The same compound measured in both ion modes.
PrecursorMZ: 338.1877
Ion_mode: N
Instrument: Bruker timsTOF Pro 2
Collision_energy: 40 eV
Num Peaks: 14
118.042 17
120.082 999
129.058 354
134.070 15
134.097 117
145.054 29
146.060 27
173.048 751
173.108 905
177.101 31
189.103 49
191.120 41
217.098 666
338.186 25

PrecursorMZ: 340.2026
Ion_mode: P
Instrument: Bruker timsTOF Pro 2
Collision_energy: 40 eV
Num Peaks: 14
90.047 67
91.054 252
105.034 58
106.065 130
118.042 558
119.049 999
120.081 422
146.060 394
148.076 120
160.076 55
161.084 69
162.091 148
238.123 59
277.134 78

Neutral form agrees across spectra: 339.1950 from 338.1877 as [M-H]-; 339.1953 from 340.2026 as [M+H]+.
Formula	C20H25N3O2
Fragments	from the [M-H]- precursor, 217.098 C12H13N2O2-; 173.108 C11H13N2-; 173.048 C10H7NO2-; 129.058 C9H7N-; 120.082 C8H10N-
Name	2-({4-[(dimethylamino)methyl]phenyl}formamido)-N-(2-ethylphenyl)acetamide
Smiles	c1cc(CN(C)C)ccc1C(=O)NCC(=O)Nc1ccccc1CC
